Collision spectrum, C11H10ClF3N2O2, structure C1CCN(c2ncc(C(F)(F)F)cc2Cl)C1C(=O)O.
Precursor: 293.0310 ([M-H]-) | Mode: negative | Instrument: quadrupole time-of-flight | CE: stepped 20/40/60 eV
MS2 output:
98.003 5
145.020 26
165.026 21
166.048 5
185.033 100
193.059 8
211.049 10
213.065 49
CCS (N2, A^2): 227.9
